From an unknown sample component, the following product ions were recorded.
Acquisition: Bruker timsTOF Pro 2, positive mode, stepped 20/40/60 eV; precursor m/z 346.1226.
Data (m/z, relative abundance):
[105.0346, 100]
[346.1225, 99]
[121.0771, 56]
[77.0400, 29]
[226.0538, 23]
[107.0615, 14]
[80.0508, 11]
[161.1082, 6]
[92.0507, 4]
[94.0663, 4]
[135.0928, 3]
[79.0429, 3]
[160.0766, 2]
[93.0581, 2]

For [M+H]+ the neutral molecule weighs 346.1226 - 1.0073 = 345.1153.
Mass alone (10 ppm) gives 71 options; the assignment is C17H19N3O3S, error +1.8 ppm, RDBE 10.
Fragments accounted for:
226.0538 C10H12NO3S+, loss of C7H8N2
121.0771 C7H9N2+, loss of C10H11NO3S
107.0615 C6H7N2+, loss of C11H13NO3S
105.0346 C7H5O+, loss of C10H15N3O2S; benzoyl
92.0507 C6H6N+, loss of C11H14N2O3S
80.0508 C5H6N+, loss of C12H14N2O3S
77.0400 C6H5+, loss of C11H15N3O3S; phenyl
Our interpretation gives 1-benzoyl-N-methyl-N-[(pyridin-4-yl)methyl]azetidine-3-sulfonamide (C17H19N3O3S): CN(Cc1ccncc1)S(=O)(=O)C1CN(C(=O)c2ccccc2)C1
